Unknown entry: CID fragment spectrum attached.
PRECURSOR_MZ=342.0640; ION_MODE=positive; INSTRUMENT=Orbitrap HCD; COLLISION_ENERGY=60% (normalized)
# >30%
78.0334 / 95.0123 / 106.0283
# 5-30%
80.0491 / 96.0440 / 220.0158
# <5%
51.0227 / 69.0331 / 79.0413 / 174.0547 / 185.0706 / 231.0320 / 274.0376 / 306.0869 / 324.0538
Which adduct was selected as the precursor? [M+H]+. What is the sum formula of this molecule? C17H12ClN3O3. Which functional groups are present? amide; benzene ring; pyridine; furan; aryl chloride. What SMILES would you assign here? O=C(Nc1ccc(NC(=O)c2ccco2)c(Cl)c1)c1cccnc1.
